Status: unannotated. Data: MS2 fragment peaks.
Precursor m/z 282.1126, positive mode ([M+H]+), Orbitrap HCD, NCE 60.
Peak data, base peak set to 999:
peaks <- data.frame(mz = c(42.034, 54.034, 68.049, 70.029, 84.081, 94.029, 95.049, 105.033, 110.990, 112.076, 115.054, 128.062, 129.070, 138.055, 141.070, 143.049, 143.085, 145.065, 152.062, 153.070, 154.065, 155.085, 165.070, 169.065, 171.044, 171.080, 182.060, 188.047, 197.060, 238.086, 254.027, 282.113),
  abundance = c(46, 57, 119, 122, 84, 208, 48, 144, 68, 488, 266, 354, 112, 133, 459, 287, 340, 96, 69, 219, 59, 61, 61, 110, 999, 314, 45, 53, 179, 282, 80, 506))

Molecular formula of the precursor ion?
C17H16NO3+
The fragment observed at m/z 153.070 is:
C12H9+
Neutral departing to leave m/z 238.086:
C2H4O
Suggest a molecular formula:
C17H15NO3
From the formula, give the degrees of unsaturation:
11
Candidate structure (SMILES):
O=c1cc(N2CCOCC2)oc2c1ccc1ccccc12
